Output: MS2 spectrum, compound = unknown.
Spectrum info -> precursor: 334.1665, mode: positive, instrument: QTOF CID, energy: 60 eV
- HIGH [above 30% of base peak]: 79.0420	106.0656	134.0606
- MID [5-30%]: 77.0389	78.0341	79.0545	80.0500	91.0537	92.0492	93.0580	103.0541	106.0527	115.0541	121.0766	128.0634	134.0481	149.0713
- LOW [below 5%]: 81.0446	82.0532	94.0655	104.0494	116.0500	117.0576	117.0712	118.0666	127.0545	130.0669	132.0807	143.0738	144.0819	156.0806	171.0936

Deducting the [M+H]+ adduct from the precursor gives 334.1665 - 1.0073 = 333.1592 Da.
formula_candidates=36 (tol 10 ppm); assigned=C19H19N5O; error=+0.8 ppm; rdbe=13
Fragment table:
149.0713 C8H9N2O+, loss of C11H11N3
134.0606 C8H8NO+, loss of C11H12N4
106.0656 C7H8N+, loss of C12H12N4O
79.0420 C5H5N+, loss of C14H15N4O
78.0341 C5H4N+, loss of C14H16N4O
The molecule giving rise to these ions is O=C(CCc1cccnc1)N1CC(n2cc(-c3ccccc3)nn2)C1 (C19H19N5O).
